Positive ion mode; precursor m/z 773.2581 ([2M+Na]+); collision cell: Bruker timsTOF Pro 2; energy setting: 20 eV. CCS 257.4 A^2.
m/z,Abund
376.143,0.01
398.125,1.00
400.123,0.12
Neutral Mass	375.1350
Formula	C19H22ClN3O3
